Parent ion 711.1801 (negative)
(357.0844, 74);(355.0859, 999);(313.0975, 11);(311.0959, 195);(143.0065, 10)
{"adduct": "[2M-H]-", "formula": "C16H18ClFN2O4", "instrument": "Bruker timsTOF Pro 2", "collision_energy": "40 eV", "ccs": "232.5"}
